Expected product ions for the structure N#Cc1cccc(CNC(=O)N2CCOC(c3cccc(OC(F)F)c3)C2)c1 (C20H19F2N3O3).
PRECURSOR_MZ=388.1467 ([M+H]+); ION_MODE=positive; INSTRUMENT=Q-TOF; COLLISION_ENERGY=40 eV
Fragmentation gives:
#mz,INTENSITY,assignment
72.045,21,C3H6NO+
91.055,26,C7H7+
103.054,12,C8H7+
116.050,43,C8H6N+
117.066,38,C4H9N2O2+
118.066,33,
119.049,27,C8H7O+
121.065,24,
127.054,25,C10H7+
129.058,12,
144.081,18,C10H10N+
145.065,41,C10H9O+
157.046,14,C8H7F2O+
162.092,72,C10H12NO+
171.062,12,C9H9F2O+
185.065,31,C9H9F2NO+
190.087,51,
212.089,44,C11H12F2NO+
230.099,100,C11H14F2NO2+
320.140,52,C19H18N3O2+
